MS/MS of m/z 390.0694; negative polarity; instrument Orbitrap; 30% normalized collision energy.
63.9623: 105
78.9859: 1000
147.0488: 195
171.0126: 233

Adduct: [M-H]-
Candidate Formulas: C21H11F2N3O3 (-0.4 ppm), C17H10FN9S (+0.7 ppm), C15H21NO7S2 (+1.9 ppm); 87 CHNOPSFCl formulas within 5 ppm
Formula: C15H21NO7S2
Smiles: COc1ccc(S(=O)(=O)N2CCCC(S(C)(=O)=O)CC2)cc1C(=O)O
